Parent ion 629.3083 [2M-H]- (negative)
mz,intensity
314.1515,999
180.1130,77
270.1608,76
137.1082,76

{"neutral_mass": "315.1583", "formula": "C17H21N3O3", "fragments": "314.1515 C17H20N3O3-, 270.1608 C16H20N3O-, 180.1130 C9H14N3O-", "rdbe": "9", "smiles": "Cn1nc(C(C)(C)C)cc1C(=O)NCc1cccc(C(=O)O)c1", "instrument": "Bruker timsTOF Pro 2", "collision_energy": "stepped 20/40/60 eV", "ccs": "260.7"}
